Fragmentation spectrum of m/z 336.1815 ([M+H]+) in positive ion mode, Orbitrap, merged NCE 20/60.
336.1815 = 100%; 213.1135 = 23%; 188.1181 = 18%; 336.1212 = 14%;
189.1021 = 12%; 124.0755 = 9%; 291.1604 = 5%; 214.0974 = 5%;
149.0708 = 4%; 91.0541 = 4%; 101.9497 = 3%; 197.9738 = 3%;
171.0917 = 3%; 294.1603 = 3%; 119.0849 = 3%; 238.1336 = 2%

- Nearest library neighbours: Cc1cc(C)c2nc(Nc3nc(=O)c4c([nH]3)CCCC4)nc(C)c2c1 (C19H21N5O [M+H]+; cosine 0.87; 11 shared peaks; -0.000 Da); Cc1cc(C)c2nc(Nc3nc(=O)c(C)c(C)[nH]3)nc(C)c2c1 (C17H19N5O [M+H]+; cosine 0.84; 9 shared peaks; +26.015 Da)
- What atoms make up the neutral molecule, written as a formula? C19H21N5O
- Fragment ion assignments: 188.1181 C11H14N3+, 149.0708 C8H9N2O+, 91.0541 C7H7+
- Neutral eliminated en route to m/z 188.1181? C8H8N2O
- What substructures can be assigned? benzene ring, pyrimidine
- In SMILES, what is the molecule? CCc1ccc2nc(Nc3nc(=O)c4c([nH]3)CCCC4)nc(C)c2c1
